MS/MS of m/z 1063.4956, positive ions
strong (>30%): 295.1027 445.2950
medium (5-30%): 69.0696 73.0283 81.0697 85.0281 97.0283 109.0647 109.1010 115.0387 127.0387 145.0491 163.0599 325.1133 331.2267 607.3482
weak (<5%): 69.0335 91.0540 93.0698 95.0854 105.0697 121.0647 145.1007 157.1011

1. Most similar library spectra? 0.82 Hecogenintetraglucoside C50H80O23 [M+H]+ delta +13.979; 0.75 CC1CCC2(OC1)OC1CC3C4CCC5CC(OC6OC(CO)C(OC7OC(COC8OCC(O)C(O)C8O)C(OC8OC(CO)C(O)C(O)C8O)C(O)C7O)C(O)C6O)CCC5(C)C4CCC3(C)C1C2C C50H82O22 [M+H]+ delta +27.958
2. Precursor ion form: [M+H]+
3. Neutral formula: C50H78O24
4. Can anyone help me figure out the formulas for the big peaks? 607.3482 C33H51O10+, 445.2950 C27H41O5+, 325.1133 C12H21O10+, 163.0599 C6H11O5+, 145.0491 C6H9O4+
5. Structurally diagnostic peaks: 69.0696 = prenyl cation
6. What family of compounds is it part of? Steroids and steroid derivatives / Steroidal glycosides
7. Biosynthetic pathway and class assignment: Terpenoids; Steroids
8. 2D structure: CC1CCC2(OC1)OC1CC3C4CCC5CC(OC6OC(CO)C(OC7OC(CO)C(O)C(OC8OCC(O)C(O)C8O)C7OC7OC(CO)C(O)C(O)C7O)C(O)C6O)C(O)CC5(C)C4=CC(=O)C3(C)C1C2C
9. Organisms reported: Hosta sieboldii, Hosta longipes
10. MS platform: Orbitrap ID-X
11. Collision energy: NCE 15/20/60 merged
